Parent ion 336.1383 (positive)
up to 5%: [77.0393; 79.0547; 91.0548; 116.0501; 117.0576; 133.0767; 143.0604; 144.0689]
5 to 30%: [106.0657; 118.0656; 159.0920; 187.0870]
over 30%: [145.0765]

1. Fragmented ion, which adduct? [M+H]+
2. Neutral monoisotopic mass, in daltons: 335.1304
3. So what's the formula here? C16H21N3O3S
4. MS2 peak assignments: 187.0870 C11H11N2O+, 159.0920 C10H11N2+, 145.0765 C9H9N2+, 106.0657 C7H8N+
5. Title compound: N-[(1,1-dioxo-1lambda6-thiolan-2-yl)methyl]-3-(4-methyl-1H-1,3-benzodiazol-2-yl)propanamide
6. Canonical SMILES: Cc1cccc2[nH]c(CCC(=O)NCC3CCCS3(=O)=O)nc12
7. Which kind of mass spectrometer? Bruker timsTOF Pro 2
8. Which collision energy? 60 eV
9. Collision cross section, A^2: 176.3
